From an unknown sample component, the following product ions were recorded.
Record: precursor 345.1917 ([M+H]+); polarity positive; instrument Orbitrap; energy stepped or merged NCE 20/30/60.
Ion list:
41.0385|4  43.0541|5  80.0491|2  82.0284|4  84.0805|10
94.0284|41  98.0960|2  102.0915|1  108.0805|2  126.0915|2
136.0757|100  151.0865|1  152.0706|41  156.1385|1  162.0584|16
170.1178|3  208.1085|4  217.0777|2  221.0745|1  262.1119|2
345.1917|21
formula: C18H24N4O3
smiles: CCCn1cccc1C(=O)N1CCC2CCC21c1nnc(COC)o1
